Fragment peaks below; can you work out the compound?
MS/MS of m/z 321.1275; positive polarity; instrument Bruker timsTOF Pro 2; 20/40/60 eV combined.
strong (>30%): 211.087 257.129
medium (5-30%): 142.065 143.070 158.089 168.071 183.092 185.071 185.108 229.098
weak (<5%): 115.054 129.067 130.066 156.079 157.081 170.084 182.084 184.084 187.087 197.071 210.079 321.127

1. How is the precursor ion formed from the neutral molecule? [M+H]+
2. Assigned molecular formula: C16H20N2O3S
3. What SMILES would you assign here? CCOC(=O)c1cnc2ccc(C)cc2c1NCCS(C)=O
